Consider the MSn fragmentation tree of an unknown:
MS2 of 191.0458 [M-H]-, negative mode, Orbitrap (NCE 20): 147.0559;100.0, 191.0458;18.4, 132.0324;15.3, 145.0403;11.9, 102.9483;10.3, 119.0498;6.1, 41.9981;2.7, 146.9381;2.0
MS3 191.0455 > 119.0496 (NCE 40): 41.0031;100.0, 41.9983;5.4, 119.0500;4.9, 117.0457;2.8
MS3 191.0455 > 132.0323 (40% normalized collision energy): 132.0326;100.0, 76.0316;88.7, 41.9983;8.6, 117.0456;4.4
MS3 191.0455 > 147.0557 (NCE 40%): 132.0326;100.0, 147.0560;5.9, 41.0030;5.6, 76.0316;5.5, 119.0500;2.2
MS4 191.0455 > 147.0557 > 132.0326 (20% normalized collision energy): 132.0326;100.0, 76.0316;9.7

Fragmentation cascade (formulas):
C9H7N2O3- -(C2H3O2)-> C7H4N2O-
C9H7N2O3- -(CO2)-> C8H7N2O- -(CH3)-> C7H4N2O-
Identify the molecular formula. C9H8N2O3
Deduced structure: O=C(O)Cn1[nH]c2ccccc2c1=O
